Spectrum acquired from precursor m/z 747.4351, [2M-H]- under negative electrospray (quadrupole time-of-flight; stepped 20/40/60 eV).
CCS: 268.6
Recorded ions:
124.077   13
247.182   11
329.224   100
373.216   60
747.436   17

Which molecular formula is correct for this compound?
C21H30N2O4
Formula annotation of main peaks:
329.224 C20H29N2O2-; 247.182 C15H23N2O-; 124.077 C7H10NO-
Compound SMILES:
O=C(N1CCN(C(=O)C2(C(=O)O)CCC2)CC1)C12CC3CC(CC(C3)C1)C2
Name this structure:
1-[4-(adamantane-1-carbonyl)piperazine-1-carbonyl]cyclobutane-1-carboxylic acid
